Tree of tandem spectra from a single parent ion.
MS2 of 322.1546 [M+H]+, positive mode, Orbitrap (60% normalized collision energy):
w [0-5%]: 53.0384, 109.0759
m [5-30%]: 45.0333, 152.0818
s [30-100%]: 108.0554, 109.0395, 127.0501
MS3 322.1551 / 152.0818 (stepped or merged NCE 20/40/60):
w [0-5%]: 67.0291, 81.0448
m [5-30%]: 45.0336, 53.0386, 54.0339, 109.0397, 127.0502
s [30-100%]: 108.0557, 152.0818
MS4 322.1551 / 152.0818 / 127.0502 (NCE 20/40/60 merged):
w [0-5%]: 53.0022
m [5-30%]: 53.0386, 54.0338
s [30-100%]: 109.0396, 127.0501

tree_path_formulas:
C19H20N3O2+, minus C12H10O gives C7H10N3O+
{"formula": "C19H19N3O2", "smiles": "Cc1cc(C(=O)NCCOc2ccccc2-c2ccccc2)n[nH]1"}
